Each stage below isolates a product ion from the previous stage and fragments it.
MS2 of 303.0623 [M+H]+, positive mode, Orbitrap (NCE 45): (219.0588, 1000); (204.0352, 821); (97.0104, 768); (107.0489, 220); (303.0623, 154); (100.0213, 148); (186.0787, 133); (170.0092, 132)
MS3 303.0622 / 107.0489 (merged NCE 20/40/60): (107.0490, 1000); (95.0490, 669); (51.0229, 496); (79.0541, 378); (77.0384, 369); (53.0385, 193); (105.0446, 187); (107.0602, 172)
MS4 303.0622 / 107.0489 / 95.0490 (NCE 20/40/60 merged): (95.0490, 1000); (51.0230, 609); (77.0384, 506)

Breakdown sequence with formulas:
C15H15N2OS2+, minus C8H8N2S2 gives C7H7O+, minus C gives C6H7O+
1. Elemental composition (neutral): C15H14N2OS2
2. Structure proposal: c1cccc(Nc2nc(Cc3ccsc3)cs2)c1OC
